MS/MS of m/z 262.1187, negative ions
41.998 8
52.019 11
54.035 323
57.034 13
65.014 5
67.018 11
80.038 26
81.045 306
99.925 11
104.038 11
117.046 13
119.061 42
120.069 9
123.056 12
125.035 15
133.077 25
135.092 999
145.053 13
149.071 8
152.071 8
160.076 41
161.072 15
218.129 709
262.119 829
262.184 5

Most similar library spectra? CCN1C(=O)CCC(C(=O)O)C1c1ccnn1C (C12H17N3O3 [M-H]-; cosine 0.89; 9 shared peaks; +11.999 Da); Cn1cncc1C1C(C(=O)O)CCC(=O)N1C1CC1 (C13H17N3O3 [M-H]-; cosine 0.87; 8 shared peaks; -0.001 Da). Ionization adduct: [M-H]-. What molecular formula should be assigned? C13H17N3O3. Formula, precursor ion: C13H16N3O3-. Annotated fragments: 218.129 C12H16N3O-; 135.092 C8H11N2-; 54.035 C3H4N-. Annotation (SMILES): C1(N2C(=O)CCC(C(=O)O)C2c2ccnn2C)CC1. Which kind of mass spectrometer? Orbitrap ID-X, MSn scans merged into one pseudo-MS2. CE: stepped or merged NCE 20/30/40/60.
